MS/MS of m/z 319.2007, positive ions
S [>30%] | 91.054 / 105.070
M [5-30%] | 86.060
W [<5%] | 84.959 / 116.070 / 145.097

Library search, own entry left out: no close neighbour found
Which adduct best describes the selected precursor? [M+H]+
Write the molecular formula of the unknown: C18H26N2O3
Give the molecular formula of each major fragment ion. 105.070 C8H9+, 91.054 C7H7+, 86.060 C4H8NO+
From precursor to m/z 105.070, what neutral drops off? C10H18N2O3
Compound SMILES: CNC(=O)C1CN(C(=O)C(Cc2ccccc2)C(C)C)CCO1
Which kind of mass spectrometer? Orbitrap ID-X
Energy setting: 60% (normalized)
